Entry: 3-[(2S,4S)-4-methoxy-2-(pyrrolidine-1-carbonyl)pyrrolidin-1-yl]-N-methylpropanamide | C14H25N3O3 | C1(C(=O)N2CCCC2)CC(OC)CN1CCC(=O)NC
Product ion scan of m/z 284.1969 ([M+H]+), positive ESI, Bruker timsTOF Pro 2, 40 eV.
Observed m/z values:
* 80.0498 -> 94 "C5H6N+"
* 84.0811 -> 61 "C5H10N+"
* 86.0603 -> 55 "C4H8NO+"
* 112.0757 -> 14 "C6H10NO+"
* 114.0916 -> 5 "C6H12NO+"
* 122.0604 -> 73 "C7H8NO+"
* 153.1028 -> 100 "C8H13N2O+"
* 185.1288 -> 20 "C9H17N2O2+"
Collision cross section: 163.6
